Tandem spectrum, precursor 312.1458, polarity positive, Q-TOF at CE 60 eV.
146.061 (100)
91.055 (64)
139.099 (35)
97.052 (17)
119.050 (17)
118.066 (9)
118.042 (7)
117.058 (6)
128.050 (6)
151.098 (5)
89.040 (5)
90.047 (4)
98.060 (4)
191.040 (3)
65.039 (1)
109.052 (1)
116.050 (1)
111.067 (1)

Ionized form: [M+H]+
Which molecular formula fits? C16H17N5O2
Neutral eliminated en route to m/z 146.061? C7H10N4O
Compound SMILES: O=C(CN1Cc2ccccc2C1=O)Nc1nnc2n1CCCC2
